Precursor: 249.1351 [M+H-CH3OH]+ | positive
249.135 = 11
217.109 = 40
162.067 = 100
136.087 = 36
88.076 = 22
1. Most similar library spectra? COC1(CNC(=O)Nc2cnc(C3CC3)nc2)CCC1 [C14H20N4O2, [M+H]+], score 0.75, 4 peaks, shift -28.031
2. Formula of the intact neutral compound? C13H20N4O3
3. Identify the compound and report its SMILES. COC(OC)C(C)NC(=O)Nc1ccc(C2CC2)nn1
4. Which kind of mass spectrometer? Bruker timsTOF Pro 2
5. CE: 20 eV
6. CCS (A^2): 168.1
